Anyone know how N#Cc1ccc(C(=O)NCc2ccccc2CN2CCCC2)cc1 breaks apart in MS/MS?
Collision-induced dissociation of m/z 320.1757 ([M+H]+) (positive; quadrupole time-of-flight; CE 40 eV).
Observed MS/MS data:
major: 130.029 [C8H4NO+]
moderate: 102.034 [C7H4N+]; 105.070 [C8H9+]; 118.065 [C8H8N+]
Collision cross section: 181.9
